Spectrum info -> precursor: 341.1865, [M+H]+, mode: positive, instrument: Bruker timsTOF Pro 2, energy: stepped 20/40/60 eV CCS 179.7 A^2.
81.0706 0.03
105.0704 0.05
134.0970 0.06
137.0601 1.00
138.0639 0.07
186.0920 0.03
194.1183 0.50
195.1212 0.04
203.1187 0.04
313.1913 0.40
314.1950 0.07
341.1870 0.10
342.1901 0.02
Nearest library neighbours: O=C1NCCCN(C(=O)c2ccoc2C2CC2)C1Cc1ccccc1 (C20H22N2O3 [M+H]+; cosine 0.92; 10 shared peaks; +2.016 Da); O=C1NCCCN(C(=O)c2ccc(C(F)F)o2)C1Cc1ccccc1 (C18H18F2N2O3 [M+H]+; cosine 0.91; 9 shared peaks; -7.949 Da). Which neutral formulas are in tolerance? C20H24N2O3 (+1.6 ppm), C13H29FN4OS2 (+7.5 ppm), C16H20N8O (+9.5 ppm); 42 CHNOPSFCl formulas within 10 ppm. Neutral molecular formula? C20H24N2O3. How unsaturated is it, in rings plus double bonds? 10. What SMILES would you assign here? CCc1oc(C(=O)N2CCCNC(=O)C2Cc2ccccc2)cc1C.
